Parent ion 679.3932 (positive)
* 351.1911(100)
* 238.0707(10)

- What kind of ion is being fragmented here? [2M+Na]+
- What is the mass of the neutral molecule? 328.2012
- What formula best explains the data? C17H24N6O
- Precursor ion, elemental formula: C34H48N12NaO2+
- Please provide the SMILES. Cc1cc(C)nc(-n2nccc2NC(=O)N2CC(C)CC2(C)C)n1
- Which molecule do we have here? N-[1-(4,6-dimethylpyrimidin-2-yl)-1H-pyrazol-5-yl]-2,2,4-trimethylpyrrolidine-1-carboxamide
- MS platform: Bruker timsTOF Pro 2
- Collision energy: 40 eV
- Collision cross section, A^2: 277.2
